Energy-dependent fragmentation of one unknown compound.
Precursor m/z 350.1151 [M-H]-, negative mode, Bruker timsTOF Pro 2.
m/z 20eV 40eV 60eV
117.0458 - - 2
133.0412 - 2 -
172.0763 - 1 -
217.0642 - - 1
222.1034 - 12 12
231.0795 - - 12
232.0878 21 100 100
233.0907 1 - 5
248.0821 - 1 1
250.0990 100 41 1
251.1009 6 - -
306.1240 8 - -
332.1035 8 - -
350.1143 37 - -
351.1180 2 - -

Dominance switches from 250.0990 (C15H12N3O-) to 232.0878 (C15H10N3-) across the collision energy range.
FORMULA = C19H17N3O4
SMILES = Cc1ccc(-c2nc3ccccc3nc2O)c(NC(=O)CCC(=O)O)c1
